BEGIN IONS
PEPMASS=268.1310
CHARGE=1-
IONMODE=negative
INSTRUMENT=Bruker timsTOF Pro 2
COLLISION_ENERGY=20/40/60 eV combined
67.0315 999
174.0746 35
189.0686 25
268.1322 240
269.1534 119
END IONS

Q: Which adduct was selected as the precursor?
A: [M-H]-
Q: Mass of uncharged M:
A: 269.1389
Q: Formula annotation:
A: C13H15N7
Q: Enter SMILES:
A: Cc1ccn(-c2ccc(NCCn3ccnc3)nn2)n1
Q: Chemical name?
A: N-[2-(1H-imidazol-1-yl)ethyl]-6-(3-methyl-1H-pyrazol-1-yl)pyridazin-3-amine
